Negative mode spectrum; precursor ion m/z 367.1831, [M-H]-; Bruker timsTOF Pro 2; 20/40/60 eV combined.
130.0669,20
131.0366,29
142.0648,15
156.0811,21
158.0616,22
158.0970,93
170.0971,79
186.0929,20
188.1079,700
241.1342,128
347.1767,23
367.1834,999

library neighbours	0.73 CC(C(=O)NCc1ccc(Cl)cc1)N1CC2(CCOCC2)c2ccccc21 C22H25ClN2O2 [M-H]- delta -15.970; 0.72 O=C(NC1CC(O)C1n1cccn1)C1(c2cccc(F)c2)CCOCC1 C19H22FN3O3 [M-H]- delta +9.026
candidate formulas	C22H25FN2O2 (+1.0 ppm), C16H31Cl2FN4 (-1.6 ppm), C10H28N10OS2 (+4.0 ppm), C22H28N2OS (-5.0 ppm), C15H30F2N4S2 (+6.5 ppm); 53 CHNOPSFCl formulas within 10 ppm
formula	C22H25FN2O2
precursor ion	C22H24FN2O2-
fragments	241.1342 C15H17N2O-, 188.1079 C12H14NO-, 170.0971 C12H12N-, 158.0970 C11H12N-
name	2-{1,2-dihydrospiro[indole-3,4'-oxan]-1-yl}-N-[(2-fluorophenyl)methyl]propanamide
smiles	CC(C(=O)NCc1ccccc1F)N1CC2(CCOCC2)c2ccccc21
